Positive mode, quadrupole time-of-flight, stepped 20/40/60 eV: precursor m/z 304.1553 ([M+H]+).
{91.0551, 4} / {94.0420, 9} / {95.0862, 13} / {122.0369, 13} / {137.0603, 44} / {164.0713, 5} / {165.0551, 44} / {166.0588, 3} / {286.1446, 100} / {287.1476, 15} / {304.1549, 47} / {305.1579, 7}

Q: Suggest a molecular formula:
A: C17H21NO4
Q: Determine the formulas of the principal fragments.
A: 286.1446 C17H20NO3+, 165.0551 C9H9O3+, 137.0603 C8H9O2+, 122.0369 C7H6O2+, 95.0862 C7H11+
Q: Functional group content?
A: carboxylic acid; amide; methoxy; benzene ring
Q: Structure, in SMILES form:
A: COc1cc(CNC(=O)C2CC3CCC2C3)ccc1C(=O)O
